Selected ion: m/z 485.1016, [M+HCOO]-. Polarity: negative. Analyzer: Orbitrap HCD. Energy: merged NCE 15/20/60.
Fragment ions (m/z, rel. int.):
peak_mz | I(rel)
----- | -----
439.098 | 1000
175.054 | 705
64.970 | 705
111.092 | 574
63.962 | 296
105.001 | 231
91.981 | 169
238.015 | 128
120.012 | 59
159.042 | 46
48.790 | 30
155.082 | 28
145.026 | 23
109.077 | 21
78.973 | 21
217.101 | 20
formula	C17H23F3N2O4S2
smiles	O=S(=O)(Cc1ccc(C(F)(F)F)cc1)NCC1CCN(S(=O)(=O)C2CC2)CC1
